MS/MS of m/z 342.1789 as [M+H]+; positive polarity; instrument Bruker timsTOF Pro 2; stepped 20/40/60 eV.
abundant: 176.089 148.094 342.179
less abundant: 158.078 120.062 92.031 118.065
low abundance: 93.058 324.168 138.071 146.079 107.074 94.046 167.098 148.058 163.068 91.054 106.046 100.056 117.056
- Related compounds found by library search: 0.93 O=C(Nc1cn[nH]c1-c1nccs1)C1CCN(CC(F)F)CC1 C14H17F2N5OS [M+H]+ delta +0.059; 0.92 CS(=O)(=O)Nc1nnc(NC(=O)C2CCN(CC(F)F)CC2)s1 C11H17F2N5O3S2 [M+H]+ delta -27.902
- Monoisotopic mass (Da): 341.1715
- Possible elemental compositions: C17H22F3N3O (+0.4 ppm), C7H20F5N9O (+1.5 ppm), C19H23N3O3 (-6.8 ppm); 40 CHNOPSFCl formulas within 10 ppm
- Which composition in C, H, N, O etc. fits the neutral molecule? C17H22F3N3O
- What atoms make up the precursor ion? C17H23F3N3O+
- Any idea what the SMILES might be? C1CN(CC(F)F)CCC1C(=O)Nc1ccc(F)cc1NC1CC1
